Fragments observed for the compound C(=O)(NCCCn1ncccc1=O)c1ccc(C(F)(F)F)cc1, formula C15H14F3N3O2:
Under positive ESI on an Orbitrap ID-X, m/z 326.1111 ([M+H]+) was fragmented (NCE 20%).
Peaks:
326.111:31 230.079:100[C11H11F3NO+] 173.021:3 137.070:41[C7H9N2O+] 136.086:6[C7H10N3+]
